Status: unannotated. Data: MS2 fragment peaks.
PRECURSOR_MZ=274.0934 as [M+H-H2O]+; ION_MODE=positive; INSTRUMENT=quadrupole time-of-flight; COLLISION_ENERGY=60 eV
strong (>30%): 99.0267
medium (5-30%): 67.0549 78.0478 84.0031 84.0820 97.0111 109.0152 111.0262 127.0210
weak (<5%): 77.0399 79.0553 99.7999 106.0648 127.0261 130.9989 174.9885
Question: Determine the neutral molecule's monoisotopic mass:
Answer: 291.0963
Question: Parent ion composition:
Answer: C12H20NO2S2+
Question: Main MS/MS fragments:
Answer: 111.0262 C6H7S+, 99.0267 C5H7S+, 97.0111 C5H5S+, 84.0820 C5H10N+, 67.0549 C5H7+
Question: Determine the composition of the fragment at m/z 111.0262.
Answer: C6H7S+
Question: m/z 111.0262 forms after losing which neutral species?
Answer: C6H13NO2S
Question: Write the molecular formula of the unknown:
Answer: C12H21NO3S2
Question: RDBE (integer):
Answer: 3
Question: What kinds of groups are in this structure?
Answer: alcohol, sulfonamide, thiophene
Question: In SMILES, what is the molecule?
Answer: CCC(C)C(O)CNS(=O)(=O)c1cc(C)c(C)s1
